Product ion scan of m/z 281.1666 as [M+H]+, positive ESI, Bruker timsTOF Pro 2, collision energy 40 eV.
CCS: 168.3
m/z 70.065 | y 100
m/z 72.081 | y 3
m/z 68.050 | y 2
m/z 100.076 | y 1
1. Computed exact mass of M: 280.1587
2. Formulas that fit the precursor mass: C8H21FN8S (-0.2 ppm), C15H21FN2O2 (+2.2 ppm), C10H22ClFN6 (+5.3 ppm), C15H24N2OS (-5.7 ppm), C8H18F2N8O (+7.7 ppm); 13 CHNOPSFCl formulas within 10 ppm
3. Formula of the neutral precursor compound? C15H21FN2O2
4. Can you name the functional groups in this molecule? amide, secondary amine, benzene ring, pyrrolidine, aryl fluoride
5. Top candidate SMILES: CCC(CNC(=O)C1CCCN1)Oc1ccccc1F
